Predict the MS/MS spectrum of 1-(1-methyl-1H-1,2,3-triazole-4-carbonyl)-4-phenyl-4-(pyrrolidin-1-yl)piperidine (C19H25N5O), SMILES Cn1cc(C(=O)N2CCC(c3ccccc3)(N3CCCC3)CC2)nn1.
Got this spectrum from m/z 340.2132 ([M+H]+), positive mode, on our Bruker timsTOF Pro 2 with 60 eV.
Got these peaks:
strong (>30%): 110.036 [C4H4N3O+] 128.063 [C10H8+]
medium (5-30%): 72.082 [C4H10N+] 84.045 [C4H6NO+] 91.055 [C7H7+] 115.055 [C9H7+] 127.055 [C10H7+] 141.071 [C11H9+] 143.086 [C11H11+]
weak (<5%): 82.030 [C4H4NO+] 84.082 [C5H10N+] 143.074 [C10H9N+] 158.097 [C11H12N+]
CCS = 177.0
